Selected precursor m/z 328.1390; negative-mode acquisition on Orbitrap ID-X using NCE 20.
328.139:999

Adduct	[M-H]-
Formula	C14H18F3N5O
Precursor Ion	C14H17F3N5O-
Smiles	O=C(Nc1cc(C(F)(F)F)ncn1)N1CCN(C2CCC2)CC1
